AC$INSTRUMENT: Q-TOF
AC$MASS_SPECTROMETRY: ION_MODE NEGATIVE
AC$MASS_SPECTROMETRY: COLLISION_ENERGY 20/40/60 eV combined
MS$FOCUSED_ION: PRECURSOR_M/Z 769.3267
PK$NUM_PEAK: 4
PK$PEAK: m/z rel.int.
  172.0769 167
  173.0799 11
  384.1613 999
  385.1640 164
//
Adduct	[2M-H]-
Formula	C25H23NO3
Fragments	384.1613 C25H22NO3-, 172.0769 C11H10NO-
Smiles	O=C(O)C(CNC(=O)C1C2Cc3ccccc3C21)Cc1ccc2ccccc2c1
